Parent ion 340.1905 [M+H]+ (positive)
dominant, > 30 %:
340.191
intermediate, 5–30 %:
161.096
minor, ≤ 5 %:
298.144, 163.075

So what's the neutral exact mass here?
339.1834
Write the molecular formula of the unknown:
C21H25NO3
Q: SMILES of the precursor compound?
CCCc1cc2c(cc1NC(=O)c1ccc(C(C)(C)C)cc1)OCO2
Which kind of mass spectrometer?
Orbitrap ID-X
Energy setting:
NCE 20
